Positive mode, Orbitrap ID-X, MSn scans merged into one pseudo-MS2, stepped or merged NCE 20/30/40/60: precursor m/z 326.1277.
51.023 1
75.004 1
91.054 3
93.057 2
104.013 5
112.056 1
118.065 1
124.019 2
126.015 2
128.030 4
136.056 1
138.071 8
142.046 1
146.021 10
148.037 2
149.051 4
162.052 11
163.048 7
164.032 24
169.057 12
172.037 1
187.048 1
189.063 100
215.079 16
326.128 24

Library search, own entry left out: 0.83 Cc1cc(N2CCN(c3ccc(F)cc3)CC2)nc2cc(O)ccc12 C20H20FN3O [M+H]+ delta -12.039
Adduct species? [M+H]+
Neutral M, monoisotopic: 325.1202
Identify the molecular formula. C16H15F4N3
Which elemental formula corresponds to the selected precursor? C16H16F4N3+
Best-matching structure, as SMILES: Fc1ccccc1N1CCN(c2cc(C(F)(F)F)ccn2)CC1
